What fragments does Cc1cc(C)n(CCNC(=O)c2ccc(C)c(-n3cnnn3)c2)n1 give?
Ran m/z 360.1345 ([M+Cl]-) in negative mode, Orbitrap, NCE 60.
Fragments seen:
95.061=100 = C5H7N2-|200.082=23|131.061=20
